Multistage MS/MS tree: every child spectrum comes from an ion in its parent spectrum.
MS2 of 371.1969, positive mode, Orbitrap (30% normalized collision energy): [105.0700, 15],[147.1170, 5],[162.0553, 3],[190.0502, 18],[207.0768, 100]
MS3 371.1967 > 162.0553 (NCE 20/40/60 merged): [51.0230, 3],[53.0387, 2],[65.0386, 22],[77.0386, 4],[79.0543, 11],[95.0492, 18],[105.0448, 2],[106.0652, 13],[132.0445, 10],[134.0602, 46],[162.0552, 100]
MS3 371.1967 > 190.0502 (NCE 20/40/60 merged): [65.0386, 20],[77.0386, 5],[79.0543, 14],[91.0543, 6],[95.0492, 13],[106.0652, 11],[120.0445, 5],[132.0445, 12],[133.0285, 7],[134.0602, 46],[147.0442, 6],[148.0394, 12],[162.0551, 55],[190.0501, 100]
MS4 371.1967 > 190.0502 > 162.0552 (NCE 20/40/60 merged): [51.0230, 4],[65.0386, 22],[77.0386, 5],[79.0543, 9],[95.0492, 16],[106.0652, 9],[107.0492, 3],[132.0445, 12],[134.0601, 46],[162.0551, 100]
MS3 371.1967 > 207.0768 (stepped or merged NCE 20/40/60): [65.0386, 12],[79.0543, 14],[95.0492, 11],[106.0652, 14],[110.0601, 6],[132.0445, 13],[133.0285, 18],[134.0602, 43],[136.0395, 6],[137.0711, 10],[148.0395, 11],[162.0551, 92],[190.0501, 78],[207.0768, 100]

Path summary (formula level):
C21H27N2O4+ -(C12H19NO2)-> C9H8NO2+
C21H27N2O4+ -(C11H19NO)-> C10H8NO3+ -(CO)-> C9H8NO2+
C21H27N2O4+ -(C11H16O)-> C10H11N2O3+
adduct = [M+H]+
formula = C21H26N2O4
class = Benzoxazinones
smiles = Cc1ccccc1CC(C)(C)NCC(O)c1ccc(O)c2c1OCC(=O)N2
